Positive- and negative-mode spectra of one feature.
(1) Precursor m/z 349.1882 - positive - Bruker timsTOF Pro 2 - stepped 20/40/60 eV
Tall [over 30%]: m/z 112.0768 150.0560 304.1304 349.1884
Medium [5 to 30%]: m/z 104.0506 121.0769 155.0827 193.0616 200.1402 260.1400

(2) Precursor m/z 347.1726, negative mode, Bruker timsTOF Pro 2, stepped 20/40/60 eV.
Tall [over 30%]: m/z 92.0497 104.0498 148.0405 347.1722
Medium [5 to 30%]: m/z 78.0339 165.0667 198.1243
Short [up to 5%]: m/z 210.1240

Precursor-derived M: 348.1809 from 349.1882 as [M+H]+, 348.1799 from 347.1726 as [M-H]-.
1. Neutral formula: C17H24N4O4
2. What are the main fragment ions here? from the [M+H]+ precursor, 304.1304 C15H18N3O4+; 260.1400 C14H18N3O2+; 193.0616 C9H9N2O3+; 150.0560 C8H8NO2+; 112.0768 C6H10NO+
3. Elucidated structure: CN(C)C(=O)N1CCC(C(=O)NC(Cc2ccncc2)C(=O)O)CC1
4. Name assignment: 2-{[1-(dimethylcarbamoyl)piperidin-4-yl]formamido}-3-(pyridin-4-yl)propanoic acid
